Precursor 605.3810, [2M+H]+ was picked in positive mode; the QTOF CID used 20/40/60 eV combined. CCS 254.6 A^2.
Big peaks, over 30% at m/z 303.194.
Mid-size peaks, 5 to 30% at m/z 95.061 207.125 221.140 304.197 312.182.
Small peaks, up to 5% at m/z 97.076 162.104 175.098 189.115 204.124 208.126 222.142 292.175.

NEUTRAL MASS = 302.1855
FORMULA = C15H22N6O
SMILES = COC1CC(c2nc(C3CC3)n[nH]2)N(Cc2cncn2C)C1
